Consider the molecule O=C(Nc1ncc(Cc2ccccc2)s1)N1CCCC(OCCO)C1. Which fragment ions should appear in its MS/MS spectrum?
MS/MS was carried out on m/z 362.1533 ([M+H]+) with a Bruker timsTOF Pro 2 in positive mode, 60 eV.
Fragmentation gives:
S over 30%: [217.044 [C11H9N2OS+], 91.055 [C7H7+], 84.081 [C5H10N+]]
M 5 to 30%: [85.970, 147.027, 138.997 [C5H3N2OS+], 115.055, 128.071 [C6H10NO2+], 135.027]
W up to 5%: [162.038, 130.066, 82.066 [C5H8N+]]
Collision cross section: 186.2
